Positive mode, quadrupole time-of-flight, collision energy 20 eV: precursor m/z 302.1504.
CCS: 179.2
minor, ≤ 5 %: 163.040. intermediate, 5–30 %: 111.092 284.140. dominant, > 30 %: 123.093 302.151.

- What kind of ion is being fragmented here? [M+H]+
- Candidate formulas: C16H19N3O3 (+1.6 ppm), C13H23ClF3NO (+3.6 ppm), C11H20ClN7O (+4.4 ppm); 31 CHNOPSFCl formulas within 10 ppm
- Which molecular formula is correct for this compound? C16H19N3O3
- What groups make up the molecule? carboxylic acid; amide; benzene ring; pyrazole
- Assigned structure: Cc1ccc(C(=O)NCc2c(C)nn(C)c2C)cc1C(=O)O
